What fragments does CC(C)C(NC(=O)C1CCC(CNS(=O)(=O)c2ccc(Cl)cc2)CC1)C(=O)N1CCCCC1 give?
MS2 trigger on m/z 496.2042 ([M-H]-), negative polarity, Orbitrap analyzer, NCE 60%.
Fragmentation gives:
m/z	intensité
63.962	103
64.970	191
126.011	302
126.995	32
174.961	480
189.972	999
284.050	57
